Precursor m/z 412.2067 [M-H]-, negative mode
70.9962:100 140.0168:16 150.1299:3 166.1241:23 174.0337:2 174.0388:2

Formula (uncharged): C23H31N3O2S. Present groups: alcohol, urea, benzene ring, pyrrolidine, thiazole. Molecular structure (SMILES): Cc1nc(-c2ccccc2)sc1C(C)NC(=O)N1CC(O)CC1C1CCCCC1. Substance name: 2-cyclohexyl-4-hydroxy-N-[1-(4-methyl-2-phenyl-1,3-thiazol-5-yl)ethyl]pyrrolidine-1-carboxamide. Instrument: Bruker timsTOF Pro 2. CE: 60 eV. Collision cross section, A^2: 209.3.
